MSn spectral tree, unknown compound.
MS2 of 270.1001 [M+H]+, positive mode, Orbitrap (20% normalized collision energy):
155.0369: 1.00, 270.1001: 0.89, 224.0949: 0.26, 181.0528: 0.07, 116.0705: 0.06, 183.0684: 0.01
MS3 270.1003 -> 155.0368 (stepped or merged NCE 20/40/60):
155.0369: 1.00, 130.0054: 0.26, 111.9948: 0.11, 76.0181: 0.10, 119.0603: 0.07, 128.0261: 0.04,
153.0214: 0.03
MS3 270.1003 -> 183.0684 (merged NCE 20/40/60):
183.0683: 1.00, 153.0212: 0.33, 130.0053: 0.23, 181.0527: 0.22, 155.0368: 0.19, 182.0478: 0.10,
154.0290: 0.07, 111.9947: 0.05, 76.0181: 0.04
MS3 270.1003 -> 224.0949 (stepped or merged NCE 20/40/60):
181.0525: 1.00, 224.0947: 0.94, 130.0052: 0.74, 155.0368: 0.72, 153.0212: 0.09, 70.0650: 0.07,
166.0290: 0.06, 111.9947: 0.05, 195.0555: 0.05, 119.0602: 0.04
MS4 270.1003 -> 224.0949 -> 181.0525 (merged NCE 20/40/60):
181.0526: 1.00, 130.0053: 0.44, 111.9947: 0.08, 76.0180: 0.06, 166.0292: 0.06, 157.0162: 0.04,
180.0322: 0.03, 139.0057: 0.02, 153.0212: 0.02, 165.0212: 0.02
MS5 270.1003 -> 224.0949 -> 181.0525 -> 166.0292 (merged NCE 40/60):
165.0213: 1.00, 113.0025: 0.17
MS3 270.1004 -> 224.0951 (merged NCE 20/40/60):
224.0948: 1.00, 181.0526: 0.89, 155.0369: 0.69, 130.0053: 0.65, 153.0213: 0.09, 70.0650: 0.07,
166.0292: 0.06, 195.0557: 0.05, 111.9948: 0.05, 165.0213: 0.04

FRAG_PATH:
C12H17ClN3O2+ -(C5H9NO2)-> C7H8ClN2+
C12H17ClN3O2+ -(C3H5NO2)-> C9H12ClN2+
C12H17ClN3O2+ -(CH2O2)-> C11H15ClN3+ -(C2H5N)-> C9H10ClN2+ -(CH3)-> C8H7ClN2+
{"formula": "C12H16ClN3O2", "smiles": "CC(C(=O)O)N1CCN(c2ccc(Cl)cn2)CC1"}
